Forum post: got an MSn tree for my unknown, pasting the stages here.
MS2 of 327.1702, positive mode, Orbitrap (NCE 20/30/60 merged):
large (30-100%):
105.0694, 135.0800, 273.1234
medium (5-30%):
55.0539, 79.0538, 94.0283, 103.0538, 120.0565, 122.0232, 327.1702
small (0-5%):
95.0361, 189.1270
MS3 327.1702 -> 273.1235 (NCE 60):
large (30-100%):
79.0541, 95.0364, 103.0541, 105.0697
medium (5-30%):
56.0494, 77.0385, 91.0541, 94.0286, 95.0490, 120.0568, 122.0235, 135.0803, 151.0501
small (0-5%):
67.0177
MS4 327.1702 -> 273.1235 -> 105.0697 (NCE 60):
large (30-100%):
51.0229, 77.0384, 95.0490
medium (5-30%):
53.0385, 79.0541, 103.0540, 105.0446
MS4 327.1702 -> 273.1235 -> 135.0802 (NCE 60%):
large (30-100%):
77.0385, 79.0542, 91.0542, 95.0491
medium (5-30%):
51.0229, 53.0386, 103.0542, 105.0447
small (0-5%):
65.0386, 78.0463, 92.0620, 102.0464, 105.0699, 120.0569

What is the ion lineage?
C19H23N2O3+ -(C4H6)-> C15H17N2O3+ -(C7H8N2O3)-> C8H9+
C19H23N2O3+ -(C4H6)-> C15H17N2O3+ -(C6H6N2O2)-> C9H11O+
{"adduct": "[M+H]+", "formula": "C19H22N2O3", "smiles": "COc1ccccc1CCNC(=O)c1ccnc(OCC2CC2)c1", "name": "2-(cyclopropylmethoxy)-N-[2-(2-methoxyphenyl)ethyl]pyridine-4-carboxamide"}
